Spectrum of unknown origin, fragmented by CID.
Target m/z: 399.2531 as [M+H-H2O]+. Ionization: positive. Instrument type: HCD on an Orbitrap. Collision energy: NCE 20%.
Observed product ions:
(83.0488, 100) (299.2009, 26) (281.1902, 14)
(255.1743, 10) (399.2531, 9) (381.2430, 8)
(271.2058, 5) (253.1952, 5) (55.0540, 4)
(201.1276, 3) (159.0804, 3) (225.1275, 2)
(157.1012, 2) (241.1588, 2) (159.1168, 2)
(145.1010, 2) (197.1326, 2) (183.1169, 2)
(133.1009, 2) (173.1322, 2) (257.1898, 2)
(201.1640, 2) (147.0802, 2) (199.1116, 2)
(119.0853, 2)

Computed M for [M+H-H2O]+: 399.2531 + 17.0033 = 416.2564
Q: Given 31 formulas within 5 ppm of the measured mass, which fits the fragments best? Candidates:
C16H38FN4O5P 0.0 ppm, 87%
C25H36O5 +0.3 ppm, 100%
C15H34F2N6O5 +1.2 ppm, 88%
C19H37N4O4P +2.8 ppm, 84%
C18H33FN6O4 +4.0 ppm, 86%
Highest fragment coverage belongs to C25H36O5, which deviates by +0.3 ppm and has RDBE 8.
So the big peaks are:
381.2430 C25H33O3+, loss of water (H2O)
299.2009 C20H27O2+, loss of C5H8O2
281.1902 C20H25O+, loss of C5H10O3
271.2058 C19H27O+, loss of C6H8O3
255.1743 C18H23O+, loss of C7H12O3
253.1952 C19H25+, loss of C6H10O4
83.0488 C5H7O+, loss of C20H28O3
Cleavage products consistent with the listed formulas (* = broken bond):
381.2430 *CC1=CCC(C)(CCC=C(C)C)C=CC(OC(=O)C=C(C)C)C(*)(C)C=CC1=O
83.0488 *C(=O)C=C(C)C
NP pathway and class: Terpenoids / Sesquiterpenoids
Organism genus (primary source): Viburnum
Result: vibsanin B | C25H36O5 | CC(C)=CCCC1(C)C=CC(OC(=O)C=C(C)C)C(C)(O)C=CC(=O)C(CO)=CC1
